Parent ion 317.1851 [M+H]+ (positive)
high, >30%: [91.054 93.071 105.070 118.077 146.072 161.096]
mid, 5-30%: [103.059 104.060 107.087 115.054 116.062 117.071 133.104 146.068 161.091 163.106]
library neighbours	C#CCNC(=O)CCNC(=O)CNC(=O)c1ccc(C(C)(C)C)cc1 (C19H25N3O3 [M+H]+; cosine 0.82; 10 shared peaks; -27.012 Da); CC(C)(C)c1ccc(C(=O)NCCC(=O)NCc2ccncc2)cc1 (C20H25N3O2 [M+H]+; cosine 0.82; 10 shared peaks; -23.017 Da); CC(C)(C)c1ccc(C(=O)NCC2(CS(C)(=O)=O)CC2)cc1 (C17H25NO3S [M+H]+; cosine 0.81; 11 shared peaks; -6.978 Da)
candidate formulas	C13H25ClN6O (0.0 ppm), C18H24N2O3 (-2.7 ppm), C13H27F3N2OS (-5.7 ppm), C15H25FN2O4 (-6.4 ppm), C19H22F2N2 (+8.6 ppm); 26 CHNOPSFCl formulas within 10 ppm
formula	C18H24N2O3
fragments	161.096 C11H13O+; 146.072 C10H10O+; 118.077 C9H10+
smiles	C#CCC(CO)NC(=O)CNC(=O)c1ccc(C(C)(C)C)cc1
instrument	Bruker timsTOF Pro 2
collision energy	60 eV
ccs	185.2
